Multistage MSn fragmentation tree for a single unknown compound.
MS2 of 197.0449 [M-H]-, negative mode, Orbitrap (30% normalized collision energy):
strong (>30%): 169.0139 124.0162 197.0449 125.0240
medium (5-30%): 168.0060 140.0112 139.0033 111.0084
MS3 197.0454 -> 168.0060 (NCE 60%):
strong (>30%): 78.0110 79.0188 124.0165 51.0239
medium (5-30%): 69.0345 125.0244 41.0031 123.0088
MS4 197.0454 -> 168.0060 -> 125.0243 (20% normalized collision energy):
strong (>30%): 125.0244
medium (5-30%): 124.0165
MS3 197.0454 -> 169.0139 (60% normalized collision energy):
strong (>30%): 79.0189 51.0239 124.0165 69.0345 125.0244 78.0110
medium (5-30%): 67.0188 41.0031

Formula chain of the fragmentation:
C9H9O5- -(C2H5)-> C7H4O5-
C9H9O5- -(C2H4)-> C7H5O5-
Question: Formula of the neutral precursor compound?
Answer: C9H10O5
Question: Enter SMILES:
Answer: CCOC(=O)c1cc(O)c(O)c(O)c1
Question: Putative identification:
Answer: Ethyl gallate
